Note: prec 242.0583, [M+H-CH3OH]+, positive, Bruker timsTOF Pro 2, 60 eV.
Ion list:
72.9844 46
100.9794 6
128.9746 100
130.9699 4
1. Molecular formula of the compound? C12H16ClNO4
2. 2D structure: COCCC1COCCN1C(=O)c1ccc(Cl)o1
